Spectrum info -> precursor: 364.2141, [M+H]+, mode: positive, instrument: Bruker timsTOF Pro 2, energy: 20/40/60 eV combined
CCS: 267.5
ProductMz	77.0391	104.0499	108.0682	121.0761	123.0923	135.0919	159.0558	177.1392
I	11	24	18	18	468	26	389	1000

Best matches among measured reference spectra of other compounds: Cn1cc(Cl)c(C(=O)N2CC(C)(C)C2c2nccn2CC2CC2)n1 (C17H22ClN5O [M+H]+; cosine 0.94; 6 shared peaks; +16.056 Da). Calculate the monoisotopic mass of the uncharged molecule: 363.2059. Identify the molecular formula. C21H25N5O. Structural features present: amide, benzene ring, imidazole, pyrazole. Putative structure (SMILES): Cn1nc(C(=O)N2CC(C)(C)C2c2nccn2CC2CC2)c2ccccc21. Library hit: 3-{2-[1-(cyclopropylmethyl)-1H-imidazol-2-yl]-3,3-dimethylazetidine-1-carbonyl}-1-methyl-1H-indazole.
